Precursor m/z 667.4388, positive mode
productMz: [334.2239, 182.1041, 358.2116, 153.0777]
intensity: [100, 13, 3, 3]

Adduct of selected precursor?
[2M+H]+
What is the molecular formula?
C17H27N5O2
Connectivity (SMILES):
CC(C)C1CCC(C(=O)NCc2nnc3n2CCN(C)C3=O)CC1
Instrument:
Bruker timsTOF Pro 2
CE:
60 eV
CCS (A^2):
271.3
